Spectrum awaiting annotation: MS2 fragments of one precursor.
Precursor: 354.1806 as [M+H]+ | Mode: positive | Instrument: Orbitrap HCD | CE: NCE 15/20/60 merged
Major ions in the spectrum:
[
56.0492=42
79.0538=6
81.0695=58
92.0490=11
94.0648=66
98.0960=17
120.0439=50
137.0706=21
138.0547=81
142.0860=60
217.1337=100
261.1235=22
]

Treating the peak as [M+H]+ leaves a neutral of 354.1806 - 1.0073 = 353.1733 Da.
5 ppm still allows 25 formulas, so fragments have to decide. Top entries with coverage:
C14H24N7O2P +1.2 ppm, 96%
C20H23N3O3 -1.8 ppm, 100%
C17H24FN3O4 -5.0 ppm, 100%
Rather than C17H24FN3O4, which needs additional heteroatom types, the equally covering C20H23N3O3 is selected (-1.8 ppm, RDBE 11).
Diagnostic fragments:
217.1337 C13H17N2O+, loss of C7H7NO2
142.0860 C7H12NO2+, loss of C13H12N2O
138.0547 C7H8NO2+, loss of C13H16N2O
120.0439 C7H6NO+, loss of C13H18N2O2
94.0648 C6H8N+, loss of C14H16N2O3
81.0695 C6H9+, loss of C14H15N3O3
56.0492 C3H6N+, loss of C17H18N2O3
Fragment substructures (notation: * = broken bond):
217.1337 *C1CCCC(NC(=O)Nc2ccccc2)C1
138.0547 *OC(=O)Nc1ccccc1
81.0695 *C1CCCC(*)C1
The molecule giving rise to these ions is O=C(Nc1ccccc1)NC1CCCC(OC(=O)Nc2ccccc2)C1 (C20H23N3O3).
